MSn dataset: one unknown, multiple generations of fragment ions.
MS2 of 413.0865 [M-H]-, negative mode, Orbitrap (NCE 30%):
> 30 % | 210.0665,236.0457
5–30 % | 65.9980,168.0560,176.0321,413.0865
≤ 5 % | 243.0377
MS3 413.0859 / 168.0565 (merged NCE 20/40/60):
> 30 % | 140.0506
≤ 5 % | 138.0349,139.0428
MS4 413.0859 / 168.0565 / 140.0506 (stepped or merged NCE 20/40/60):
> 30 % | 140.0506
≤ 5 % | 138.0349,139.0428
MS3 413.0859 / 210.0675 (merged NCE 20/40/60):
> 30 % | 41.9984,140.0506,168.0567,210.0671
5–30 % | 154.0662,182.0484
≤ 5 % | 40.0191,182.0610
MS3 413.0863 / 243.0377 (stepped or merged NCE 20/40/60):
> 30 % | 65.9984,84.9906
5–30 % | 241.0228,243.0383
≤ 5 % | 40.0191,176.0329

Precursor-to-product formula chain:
C20H12F3N4O3-, minus C10H6F3NO3 gives C10H6N3-, minus N2 gives C10H6N-
C20H12F3N4O3-, minus C8H4F3NO2 gives C12H8N3O-
MolecularFormula: C20H13F3N4O3
Structure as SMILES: O=C(Cc1nnc(-c2ccc3ncccc3c2)o1)Nc1ccc(OC(F)(F)F)cc1
